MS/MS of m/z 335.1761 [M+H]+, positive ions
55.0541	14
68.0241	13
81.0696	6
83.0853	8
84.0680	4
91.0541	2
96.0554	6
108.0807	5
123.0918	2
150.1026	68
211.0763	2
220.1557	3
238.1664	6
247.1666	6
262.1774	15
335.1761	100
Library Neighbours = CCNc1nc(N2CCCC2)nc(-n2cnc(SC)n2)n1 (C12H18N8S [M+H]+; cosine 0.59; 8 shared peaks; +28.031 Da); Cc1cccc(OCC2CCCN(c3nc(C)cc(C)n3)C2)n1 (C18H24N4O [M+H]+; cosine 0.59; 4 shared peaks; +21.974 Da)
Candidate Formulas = C14H22N8S (0.0 ppm), C10H25ClF2N6O2 (-2.2 ppm), C13H23F5N2O2 (+2.6 ppm); 22 CHNOPSFCl formulas within 5 ppm
Formula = C14H22N8S
Class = Triazines / Aminotriazines
Groups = thioether
Smiles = n1c(N2CCCCCC2)nc(N(C)C)nc1-n1cnc(SC)n1
Name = 4-(AZEPAN-1-YL)-N,N-DIMETHYL-6-[3-(METHYLSULFANYL)-1H-1,2,4-TRIAZOL-1-YL]-1,3,5-TRIAZIN-2-AMINE
Instrument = Orbitrap ID-X
Collision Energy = merged NCE 20/45/60
